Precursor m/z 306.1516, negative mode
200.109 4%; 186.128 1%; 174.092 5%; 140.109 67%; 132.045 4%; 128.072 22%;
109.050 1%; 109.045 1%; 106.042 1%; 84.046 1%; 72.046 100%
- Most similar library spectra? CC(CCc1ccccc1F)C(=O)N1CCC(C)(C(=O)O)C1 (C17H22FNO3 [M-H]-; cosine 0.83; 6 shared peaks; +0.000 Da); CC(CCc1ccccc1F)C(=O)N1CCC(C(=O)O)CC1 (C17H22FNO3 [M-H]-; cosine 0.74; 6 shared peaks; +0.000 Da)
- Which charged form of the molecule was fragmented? [M-H]-
- Monoisotopic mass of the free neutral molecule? 307.1584
- Formulas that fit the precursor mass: C17H22FNO3 (+1.6 ppm), C9H21N7O5 (-5.0 ppm), C12H22F5NO2 (+5.9 ppm), C15H22ClN5 (+8.1 ppm), C15H21F4NO (+9.6 ppm); 21 CHNOPSFCl formulas within 10 ppm
- From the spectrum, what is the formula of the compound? C17H22FNO3
- Annotated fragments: 174.092 C11H12NO-, 140.109 C8H14NO-, 128.072 C6H10NO2-, 72.046 C3H6NO-
- Molecular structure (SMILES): CC(CCc1ccccc1F)C(=O)N1CCCC(C(=O)O)C1
- Instrument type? Bruker timsTOF Pro 2
- Energy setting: 40 eV
- Collision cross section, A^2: 173.3
